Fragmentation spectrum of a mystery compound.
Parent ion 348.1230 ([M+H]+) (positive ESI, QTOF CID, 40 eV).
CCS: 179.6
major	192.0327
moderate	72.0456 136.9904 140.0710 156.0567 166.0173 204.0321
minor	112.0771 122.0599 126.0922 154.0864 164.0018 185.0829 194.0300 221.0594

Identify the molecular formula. C16H18ClN5O2
Please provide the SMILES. N1(C2CN(c3nccc(C#N)c3Cl)C2)CC(C(=O)N(C)C)CC1=O
